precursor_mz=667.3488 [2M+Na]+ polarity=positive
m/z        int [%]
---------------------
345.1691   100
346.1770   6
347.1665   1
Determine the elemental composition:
C19H22N4O
Major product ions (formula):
345.1691 C19H22N4NaO+
Instrument:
Bruker timsTOF Pro 2
Which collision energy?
40 eV
Collision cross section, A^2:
247.4
